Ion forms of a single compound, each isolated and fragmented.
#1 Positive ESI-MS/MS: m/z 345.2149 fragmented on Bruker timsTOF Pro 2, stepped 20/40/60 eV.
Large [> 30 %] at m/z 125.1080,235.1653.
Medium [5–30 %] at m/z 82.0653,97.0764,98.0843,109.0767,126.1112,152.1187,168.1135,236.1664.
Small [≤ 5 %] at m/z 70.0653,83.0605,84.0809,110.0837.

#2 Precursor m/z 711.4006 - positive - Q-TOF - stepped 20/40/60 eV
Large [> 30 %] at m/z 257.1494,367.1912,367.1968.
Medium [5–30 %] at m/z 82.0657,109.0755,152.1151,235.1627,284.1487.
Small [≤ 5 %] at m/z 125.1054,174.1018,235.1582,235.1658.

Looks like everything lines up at 344.2076 from 345.2149 as [M+H]+, 344.2057 from 711.4006 as [2M+Na]+ neutral.
1. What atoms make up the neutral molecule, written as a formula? C16H24N8O
2. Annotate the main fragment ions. from the [2M+Na]+ precursor, 367.1968 C16H24N8NaO+, 257.1494 C11H18N6Na+, 174.1018 C10H12N3+, 109.0755 C6H9N2+, 82.0657 C5H8N+
3. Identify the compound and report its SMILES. C(C)(c1nc(C2CC2)no1)N1CCN(Cc2nnnn2C2CC2)CC1
4. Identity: 1-[1-(3-cyclopropyl-1,2,4-oxadiazol-5-yl)ethyl]-4-[(1-cyclopropyl-1H-1,2,3,4-tetrazol-5-yl)methyl]piperazine
